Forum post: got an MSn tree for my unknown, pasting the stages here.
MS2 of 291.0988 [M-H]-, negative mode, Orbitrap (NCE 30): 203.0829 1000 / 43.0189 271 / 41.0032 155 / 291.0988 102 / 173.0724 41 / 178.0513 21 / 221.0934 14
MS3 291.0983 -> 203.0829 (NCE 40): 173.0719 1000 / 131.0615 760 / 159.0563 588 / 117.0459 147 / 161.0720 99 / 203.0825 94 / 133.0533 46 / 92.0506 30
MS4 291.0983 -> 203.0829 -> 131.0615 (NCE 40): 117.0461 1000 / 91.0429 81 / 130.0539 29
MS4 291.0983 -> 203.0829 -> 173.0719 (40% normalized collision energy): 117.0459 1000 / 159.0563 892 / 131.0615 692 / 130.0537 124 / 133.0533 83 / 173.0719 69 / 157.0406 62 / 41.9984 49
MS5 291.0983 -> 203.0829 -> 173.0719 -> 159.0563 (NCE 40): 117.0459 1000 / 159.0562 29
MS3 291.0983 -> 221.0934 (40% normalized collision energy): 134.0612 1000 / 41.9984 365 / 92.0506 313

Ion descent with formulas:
C14H15N2O5- -(C3H4O3)-> C11H11N2O2- -(C3H4O2)-> C8H7N2-
C14H15N2O5- -(C3H4O3)-> C11H11N2O2- -(CH2O)-> C10H9N2O- -(CH2)-> C9H7N2O-
C14H15N2O5- -(C3H2O2)-> C11H13N2O3-
Provide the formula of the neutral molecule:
C14H16N2O5
Canonical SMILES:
CC(=O)Nc1ccc(C(=O)N2CCOC(C(=O)O)C2)cc1
